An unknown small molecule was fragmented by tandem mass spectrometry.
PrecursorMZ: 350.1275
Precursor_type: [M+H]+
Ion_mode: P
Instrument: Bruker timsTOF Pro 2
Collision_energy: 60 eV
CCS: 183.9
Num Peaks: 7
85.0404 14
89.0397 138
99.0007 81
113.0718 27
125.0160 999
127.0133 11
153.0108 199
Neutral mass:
349.1193
Q: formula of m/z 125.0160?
C7H6Cl+
Precursor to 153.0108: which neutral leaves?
C9H15N3O2
Which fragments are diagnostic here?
125.0160 = chlorobenzyl
Candidate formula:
C17H20ClN3O3
Identify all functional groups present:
amide, benzene ring, pyrazole, aryl chloride
In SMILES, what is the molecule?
CCn1cc(OC2COCC2NC(=O)c2cccc(Cl)c2C)cn1
